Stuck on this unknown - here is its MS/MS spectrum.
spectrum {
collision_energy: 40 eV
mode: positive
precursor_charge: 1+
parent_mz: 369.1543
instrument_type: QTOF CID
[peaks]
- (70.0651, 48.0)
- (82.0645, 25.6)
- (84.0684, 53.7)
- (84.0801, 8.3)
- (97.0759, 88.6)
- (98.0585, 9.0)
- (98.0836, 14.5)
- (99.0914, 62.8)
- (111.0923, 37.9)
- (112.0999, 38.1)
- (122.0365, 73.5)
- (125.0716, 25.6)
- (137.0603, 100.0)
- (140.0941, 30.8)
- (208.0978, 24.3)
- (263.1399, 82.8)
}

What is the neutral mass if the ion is [M+Na]+? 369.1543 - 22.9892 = 346.1651 Da.
Mass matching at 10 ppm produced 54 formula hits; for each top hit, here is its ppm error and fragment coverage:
C10H22N10O2S +0.8 ppm, 95%
C15H27N2O5P -2.0 ppm, 95%
C17H22N4O4 +2.8 ppm, 95%
Candidate C17H22N4O4 preferred (+2.8 ppm, RDBE 9); candidates such as C10H22N10O2S achieve the same coverage only with more heteroatom kinds.
Fragment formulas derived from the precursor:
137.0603 C8H9O2+, loss of C9H13N4NaO2
122.0365 C5H4N3O+, loss of C12H18NNaO3
112.0999 C6H12N2+, loss of C11H10N2NaO4
99.0914 C5H11N2+, loss of C12H11N2NaO4
97.0759 C5H9N2+, loss of C12H13N2NaO4
84.0684 C4H8N2+, loss of C13H14N2NaO4
70.0651 C4H8N+, loss of C13H14N3NaO4
Candidate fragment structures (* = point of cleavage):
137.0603 *COc1ccccc1OC
99.0914 *CN1CCN(*)CC1
97.0759 *CN1CCN(*)CC1
84.0684 *N1CCN(*)CC1
The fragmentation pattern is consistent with COc1ccccc1OCC(=O)N1CCN(Cc2noc(C)n2)CC1, formula C17H22N4O4.
